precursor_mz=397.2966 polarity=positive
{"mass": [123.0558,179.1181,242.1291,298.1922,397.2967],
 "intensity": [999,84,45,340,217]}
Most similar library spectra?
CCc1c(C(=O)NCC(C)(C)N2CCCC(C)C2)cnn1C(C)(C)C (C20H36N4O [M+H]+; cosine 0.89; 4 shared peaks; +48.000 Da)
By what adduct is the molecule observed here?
[M+H]+
Chemical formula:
C24H36N4O
What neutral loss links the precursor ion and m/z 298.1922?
C6H13N
Assigned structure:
Cc1nn(C(C)(C)C)c(C)c1C(=O)NCC(c1ccccc1)N1CCC(C)CC1
Instrument:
Bruker timsTOF Pro 2
Which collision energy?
20/40/60 eV combined
CCS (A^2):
208.7
